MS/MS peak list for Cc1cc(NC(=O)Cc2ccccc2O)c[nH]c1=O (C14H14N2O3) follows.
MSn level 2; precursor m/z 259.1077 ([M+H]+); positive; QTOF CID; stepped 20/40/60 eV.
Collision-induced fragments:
(77.0392 3.9%) = C6H5+
(80.0503 7.3%) = C5H6N+
(93.0458 3.4%) = C5H5N2+
(107.0498 9.3%) = C7H7O+
(107.0611 21.6%) = C6H7N2+
(119.0604 4.0%) = C7H7N2+
(125.0717 26.9%) = C6H9N2O+
(259.1081 100.0%) = C14H15N2O3+
Collision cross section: 161.8
